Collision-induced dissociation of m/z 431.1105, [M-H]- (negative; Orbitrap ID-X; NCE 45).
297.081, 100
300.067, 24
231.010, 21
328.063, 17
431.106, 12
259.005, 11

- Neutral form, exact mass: 432.1177
- Candidate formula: C21H24N2O4S2
- Calc. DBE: 11
